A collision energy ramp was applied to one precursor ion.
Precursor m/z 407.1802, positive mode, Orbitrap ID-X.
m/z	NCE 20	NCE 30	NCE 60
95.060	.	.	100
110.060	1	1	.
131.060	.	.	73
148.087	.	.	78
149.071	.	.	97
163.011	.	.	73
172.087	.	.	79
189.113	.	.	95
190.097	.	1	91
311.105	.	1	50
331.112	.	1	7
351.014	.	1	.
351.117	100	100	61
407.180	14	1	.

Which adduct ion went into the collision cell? [M+H]+. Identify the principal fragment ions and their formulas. 351.117 C15H14F3N6O+. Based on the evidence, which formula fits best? C19H21F3N6O. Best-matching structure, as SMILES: Cc1cc(C)n(-c2ccc(NC(=O)c3cnn(C(C)(C)C)c3C(F)(F)F)cn2)n1.
